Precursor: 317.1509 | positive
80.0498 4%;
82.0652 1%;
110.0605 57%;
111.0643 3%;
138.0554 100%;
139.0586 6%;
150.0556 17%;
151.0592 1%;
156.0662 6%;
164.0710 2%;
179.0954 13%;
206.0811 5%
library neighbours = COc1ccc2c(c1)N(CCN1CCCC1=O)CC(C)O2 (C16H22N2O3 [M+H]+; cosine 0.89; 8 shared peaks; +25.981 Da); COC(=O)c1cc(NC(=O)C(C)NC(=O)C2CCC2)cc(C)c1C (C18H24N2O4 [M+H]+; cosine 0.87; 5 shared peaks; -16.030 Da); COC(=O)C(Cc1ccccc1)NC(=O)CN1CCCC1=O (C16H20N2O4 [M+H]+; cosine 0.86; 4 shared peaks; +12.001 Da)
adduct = [M+H]+
formula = C17H20N2O4
fragments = 150.0556 C8H8NO2+, 138.0554 C7H8NO2+, 110.0605 C6H8NO+
smiles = CCCc1nc(C(=O)N2CC(C)Oc3ccc(OC)cc32)co1
instrument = Bruker timsTOF Pro 2
collision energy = 40 eV
